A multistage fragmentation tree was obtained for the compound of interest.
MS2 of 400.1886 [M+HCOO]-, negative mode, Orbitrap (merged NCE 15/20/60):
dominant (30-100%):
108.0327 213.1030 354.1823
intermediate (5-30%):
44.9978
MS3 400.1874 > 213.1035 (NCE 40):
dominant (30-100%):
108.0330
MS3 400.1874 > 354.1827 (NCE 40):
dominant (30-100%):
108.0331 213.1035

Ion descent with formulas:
C21H26N3O5- -(C8H13NO4)-> C13H13N2O-
C21H26N3O5- -(CH2O2)-> C20H24N3O3-
FORMULA: C20H25N3O3
SMILES: Cc1cccc(Oc2ccc(NC(=O)NC3(C)CCOCC3)cn2)c1C
